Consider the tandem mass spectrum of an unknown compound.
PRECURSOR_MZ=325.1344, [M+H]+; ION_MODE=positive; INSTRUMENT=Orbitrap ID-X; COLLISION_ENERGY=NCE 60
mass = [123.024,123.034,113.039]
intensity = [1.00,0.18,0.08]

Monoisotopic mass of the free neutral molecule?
324.1274
Write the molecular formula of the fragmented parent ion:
C19H18FN2O2+
Annotate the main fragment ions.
123.024 C7H4FO+
Deduce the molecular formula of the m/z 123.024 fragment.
C7H4FO+
What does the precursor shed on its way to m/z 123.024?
C12H14N2O
Formula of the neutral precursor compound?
C19H17FN2O2
Equivalents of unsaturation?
12
Which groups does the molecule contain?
amide, benzene ring, piperidine, aryl fluoride
Tentative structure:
c1cccc2nc(C3CCN(C(=O)c4ccc(F)cc4)CC3)oc12
